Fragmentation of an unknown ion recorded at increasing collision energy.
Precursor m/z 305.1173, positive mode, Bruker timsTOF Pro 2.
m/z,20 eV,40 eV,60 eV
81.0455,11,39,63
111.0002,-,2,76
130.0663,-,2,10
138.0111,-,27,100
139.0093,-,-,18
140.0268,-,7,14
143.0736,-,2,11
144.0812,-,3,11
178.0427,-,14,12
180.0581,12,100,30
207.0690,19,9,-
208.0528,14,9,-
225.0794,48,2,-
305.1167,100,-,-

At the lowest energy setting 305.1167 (C15H18ClN4O+) is the base peak; at the highest, 138.0111 (C7H5ClN+) is.
Adduct	[M+H]+
Fragments	225.0794 C11H14ClN2O+, 208.0528 C11H11ClNO+, 207.0690 C11H12ClN2+, 180.0581 C10H11ClN+, 178.0427 C10H9ClN+, 144.0812 C10H10N+, 143.0736 C10H9N+, 140.0268 C7H7ClN+
Formula	C15H17ClN4O
Smiles	O=C(NCc1c[nH]cn1)C1CCN(c2ccccc2Cl)C1
